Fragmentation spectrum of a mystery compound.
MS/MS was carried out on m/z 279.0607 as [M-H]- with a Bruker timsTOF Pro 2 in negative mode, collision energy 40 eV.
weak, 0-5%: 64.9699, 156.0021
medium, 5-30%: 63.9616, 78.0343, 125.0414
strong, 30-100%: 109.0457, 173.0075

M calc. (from [M-H]-): 279.0607 + 1.0073 = 280.0680 Da
Of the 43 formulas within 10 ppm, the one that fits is C13H13FN2O2S (-0.7 ppm, RDBE 8).
So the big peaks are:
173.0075 C7H6FO2S-, loss of C6H6N2
109.0457 C7H6F-, loss of C6H6N2O2S
78.0343 C5H4N-, loss of C8H8FNO2S
64.9699 HO2S-, loss of C13H11FN2
63.9616 O2S-, loss of C13H12FN2
Identified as c1(C)cc(S(=O)(=O)NCc2ccncc2)ccc1F (molecular formula C13H13FN2O2S).
